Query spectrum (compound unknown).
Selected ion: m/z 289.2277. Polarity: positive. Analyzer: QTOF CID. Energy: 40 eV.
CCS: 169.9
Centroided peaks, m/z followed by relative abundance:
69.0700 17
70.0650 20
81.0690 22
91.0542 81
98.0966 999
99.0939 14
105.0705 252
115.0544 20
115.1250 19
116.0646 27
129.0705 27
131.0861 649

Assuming [M+H]+, what neutral mass results? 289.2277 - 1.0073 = 288.2204 Da.
10 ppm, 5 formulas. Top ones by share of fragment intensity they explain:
C18H28N2O +0.9 ppm, 96%
C15H29FN2O2 -3.1 ppm, 48%
C16H33O2P -4.8 ppm, 1%
C11H25FN8 +6.3 ppm, 48%
Assigned: C18H28N2O; ppm error +0.9; rings + double bonds 6.
Taking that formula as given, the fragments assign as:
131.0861 C10H11+, loss of C8H18N2O
105.0705 C8H9+, loss of C10H20N2O
98.0966 C6H12N+, loss of C12H17NO
91.0542 C7H7+, loss of C11H22N2O; benzyl/tropylium
Which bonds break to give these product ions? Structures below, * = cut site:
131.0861 *CCCc1ccc(C)cc1
105.0705 *Cc1ccc(C)cc1
91.0542 *c1ccc(C)cc1
The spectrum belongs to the C18H28N2O compound NC1CCN(C(=O)CCCCc2ccc(C)cc2)C(C)C1.
